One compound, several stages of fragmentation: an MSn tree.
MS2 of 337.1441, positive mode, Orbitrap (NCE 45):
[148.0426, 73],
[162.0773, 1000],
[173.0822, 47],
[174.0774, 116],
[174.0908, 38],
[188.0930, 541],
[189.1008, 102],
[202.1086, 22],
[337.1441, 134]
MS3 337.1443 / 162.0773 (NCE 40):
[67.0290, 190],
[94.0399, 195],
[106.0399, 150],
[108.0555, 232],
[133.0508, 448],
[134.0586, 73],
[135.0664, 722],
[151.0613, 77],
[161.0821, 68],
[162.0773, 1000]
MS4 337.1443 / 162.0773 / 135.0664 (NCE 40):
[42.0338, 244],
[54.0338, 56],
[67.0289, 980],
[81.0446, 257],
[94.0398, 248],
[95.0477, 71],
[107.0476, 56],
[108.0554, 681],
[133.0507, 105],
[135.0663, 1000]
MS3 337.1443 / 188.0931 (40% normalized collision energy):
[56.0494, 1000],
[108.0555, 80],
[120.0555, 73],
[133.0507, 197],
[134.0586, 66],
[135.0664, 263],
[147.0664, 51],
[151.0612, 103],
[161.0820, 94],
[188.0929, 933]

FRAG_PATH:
C14H21N6O2S+, minus C7H13NO2S gives C7H8N5+, minus CHN gives C6H7N4+
C14H21N6O2S+, minus C5H11NO2S gives C9H10N5+
Ion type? [M+H]+
Identify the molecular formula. C14H20N6O2S
Please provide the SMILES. CN(CC1CN(c2ncnc3ncn(C)c23)C1)S(=O)(=O)C1CC1
